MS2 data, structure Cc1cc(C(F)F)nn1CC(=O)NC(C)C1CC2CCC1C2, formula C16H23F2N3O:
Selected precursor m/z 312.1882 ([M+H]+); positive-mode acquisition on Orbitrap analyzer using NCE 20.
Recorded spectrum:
ABUNDANT [above 30% of base peak]: 81.0697 [C6H9+], 123.1167 [C9H15+], 190.0785 [C7H10F2N3O+], 312.1879 [C16H24F2N3O+]. LESS ABUNDANT [5-30%]: 67.0541 [C5H7+]. LOW ABUNDANCE [below 5%]: 145.0572 [C6H7F2N2+], 216.1496 [C13H18N3+].
